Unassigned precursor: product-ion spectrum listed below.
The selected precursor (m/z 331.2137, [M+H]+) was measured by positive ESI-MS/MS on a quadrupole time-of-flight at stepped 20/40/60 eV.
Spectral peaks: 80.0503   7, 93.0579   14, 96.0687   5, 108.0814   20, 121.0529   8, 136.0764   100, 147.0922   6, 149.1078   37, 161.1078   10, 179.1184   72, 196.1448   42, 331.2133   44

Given [M+H]+, one obtains M = 331.2137 - 1.0073 = 330.2064 Da.
We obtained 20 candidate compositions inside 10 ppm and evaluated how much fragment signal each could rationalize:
C15H27FN4O3 -0.9 ppm, 93%
C18H26N4O2 +2.6 ppm, 98%
C11H23FN10O +7.2 ppm, 98%
Fragment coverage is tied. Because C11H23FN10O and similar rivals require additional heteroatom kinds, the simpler C18H26N4O2 is chosen (+2.6 ppm; RDBE 8).
Formulas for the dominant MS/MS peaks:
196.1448 C10H18N3O+, loss of C8H9NO
179.1184 C10H15N2O+, loss of C8H12N2O
161.1078 C10H13N2+, loss of C8H14N2O2
149.1078 C9H13N2+, loss of C9H14N2O2
136.0764 C8H10NO+, loss of C10H17N3O
108.0814 C7H10N+, loss of C11H17N3O2
93.0579 C6H7N+, loss of C12H20N3O2
Fragment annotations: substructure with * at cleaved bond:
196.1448 *NC(c1nccn1C)C1CCOCC1
179.1184 *C(c1nccn1C)C1CCOCC1
136.0764 *C(=O)c1cc[nH]c1C(C)C
108.0814 *c1cc[nH]c1C(C)C
Which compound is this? N-[(1-methyl-1H-imidazol-2-yl)(oxan-4-yl)methyl]-2-(propan-2-yl)-1H-pyrrole-3-carboxamide, C18H26N4O2, SMILES n1(C)ccnc1C(NC(=O)c1cc[nH]c1C(C)C)C1CCOCC1.
